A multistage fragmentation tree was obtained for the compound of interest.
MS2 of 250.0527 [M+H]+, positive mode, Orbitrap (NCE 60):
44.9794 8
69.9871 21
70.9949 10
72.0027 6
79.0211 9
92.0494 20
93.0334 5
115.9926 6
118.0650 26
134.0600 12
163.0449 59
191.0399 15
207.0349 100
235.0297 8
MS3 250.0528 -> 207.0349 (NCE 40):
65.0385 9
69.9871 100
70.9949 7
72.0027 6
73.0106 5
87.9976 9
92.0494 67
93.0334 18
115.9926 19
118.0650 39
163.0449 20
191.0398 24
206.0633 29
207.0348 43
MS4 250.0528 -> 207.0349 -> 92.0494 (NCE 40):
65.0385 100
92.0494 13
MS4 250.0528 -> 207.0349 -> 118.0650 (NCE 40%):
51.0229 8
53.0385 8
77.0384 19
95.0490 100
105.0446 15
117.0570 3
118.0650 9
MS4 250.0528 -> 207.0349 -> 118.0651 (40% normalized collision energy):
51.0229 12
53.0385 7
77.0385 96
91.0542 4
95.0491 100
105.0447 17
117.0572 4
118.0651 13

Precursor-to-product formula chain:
C12H12NO3S+ -(C2H3O)-> C10H9NO2S+
1. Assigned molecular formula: C12H11NO3S
2. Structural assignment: COc1ccc(-c2nc(C)c(C(=O)O)s2)cc1
